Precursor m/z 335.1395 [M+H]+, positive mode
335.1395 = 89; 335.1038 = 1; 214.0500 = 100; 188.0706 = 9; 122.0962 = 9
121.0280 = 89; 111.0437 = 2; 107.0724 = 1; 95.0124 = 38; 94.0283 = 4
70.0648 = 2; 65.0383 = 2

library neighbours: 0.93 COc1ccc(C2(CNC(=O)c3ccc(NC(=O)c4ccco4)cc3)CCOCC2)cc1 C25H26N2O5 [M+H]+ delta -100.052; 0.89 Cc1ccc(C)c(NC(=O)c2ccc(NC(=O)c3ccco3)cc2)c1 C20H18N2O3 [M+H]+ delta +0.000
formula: C20H18N2O3
precursor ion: C20H19N2O3+
fragments: 214.0500 C12H8NO3+, 188.0706 C11H10NO2+, 122.0962 C8H12N+, 95.0124 C5H3O2+, 94.0283 C5H4NO+
smiles: Cc1cc(C)cc(NC(=O)c2ccc(NC(=O)c3ccco3)cc2)c1
instrument: Orbitrap ID-X
collision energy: stepped or merged NCE 20/30/60
